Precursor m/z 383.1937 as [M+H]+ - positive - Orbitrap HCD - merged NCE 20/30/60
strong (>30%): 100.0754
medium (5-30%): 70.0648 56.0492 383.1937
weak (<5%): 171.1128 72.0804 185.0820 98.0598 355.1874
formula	C18H22N8O2
smiles	O=C(CN1CCOCC1)N1CCN(c2nc3ccccc3n3nnnc23)CC1
